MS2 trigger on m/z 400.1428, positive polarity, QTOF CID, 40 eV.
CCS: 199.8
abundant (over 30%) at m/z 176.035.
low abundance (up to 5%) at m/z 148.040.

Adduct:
[M+H]+
Possible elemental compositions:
C21H22ClN3O3 (+1.4 ppm), C19H18FN5O4 (+3.1 ppm), C13H26ClF4N3O2S (-3.8 ppm), C15H24ClF2N3O5 (-4.3 ppm); 135 CHNOPSFCl formulas within 10 ppm
What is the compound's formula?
C21H22ClN3O3
Assigned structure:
O=C1COc2cc(C(=O)NCC(c3cccc(Cl)c3)N3CCCC3)ccc2N1
Any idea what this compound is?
N-[2-(3-chlorophenyl)-2-(pyrrolidin-1-yl)ethyl]-3-oxo-3,4-dihydro-2H-1,4-benzoxazine-7-carboxamide
